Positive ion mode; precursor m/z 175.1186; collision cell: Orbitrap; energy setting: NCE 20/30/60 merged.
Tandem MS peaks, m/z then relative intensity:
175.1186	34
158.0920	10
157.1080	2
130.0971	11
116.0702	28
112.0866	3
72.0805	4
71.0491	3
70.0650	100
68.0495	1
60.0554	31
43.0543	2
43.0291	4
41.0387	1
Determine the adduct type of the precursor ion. [M+H]+. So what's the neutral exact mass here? 174.1117. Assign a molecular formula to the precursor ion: C6H15N4O2+. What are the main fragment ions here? 116.0702 C5H10NO2+; 70.0650 C4H8N+; 60.0554 CH6N3+. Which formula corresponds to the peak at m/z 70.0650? C4H8N+. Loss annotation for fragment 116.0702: CH5N3. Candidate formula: C6H14N4O2. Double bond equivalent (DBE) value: 2. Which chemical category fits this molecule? Amino acids, peptides, and analogues. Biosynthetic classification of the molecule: Amino acids and Peptides > Small peptides > Aminoacids. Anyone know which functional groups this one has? carboxylic acid; primary amine; guanidine. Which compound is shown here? Arginine. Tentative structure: NC(N)=NCCCC(N)C(=O)O.
